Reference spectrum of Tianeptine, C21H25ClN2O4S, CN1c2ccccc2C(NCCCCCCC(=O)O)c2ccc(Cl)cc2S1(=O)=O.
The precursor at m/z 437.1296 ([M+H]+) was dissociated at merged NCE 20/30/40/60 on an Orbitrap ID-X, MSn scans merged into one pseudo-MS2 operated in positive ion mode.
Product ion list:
m/z	Relative
120.0444	8
122.0601	12
165.0700	30
192.0808	15
193.0886	30
213.0341	25
228.0575	55
292.0192	100
